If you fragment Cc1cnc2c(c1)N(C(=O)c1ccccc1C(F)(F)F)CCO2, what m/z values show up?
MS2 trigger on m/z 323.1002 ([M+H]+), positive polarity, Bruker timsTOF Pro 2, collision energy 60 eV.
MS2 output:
Ion m/z;RelativeIntensity;annotation
80.050;0.03;C5H6N+
94.065;0.04;C6H8N+
95.029;0.05;
109.053;0.04;C6H7NO+
123.068;0.03;C7H9NO+
145.027;1.00;C7H4F3+
149.072;0.03;
173.022;0.17;C8H4F3O+
Collision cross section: 165.1
